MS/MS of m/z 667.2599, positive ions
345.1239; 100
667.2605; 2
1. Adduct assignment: [2M+Na]+
2. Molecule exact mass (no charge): 322.1351
3. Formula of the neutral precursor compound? C16H22N2O3S
4. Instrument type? Bruker timsTOF Pro 2
5. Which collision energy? 20 eV
6. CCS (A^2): 250.2
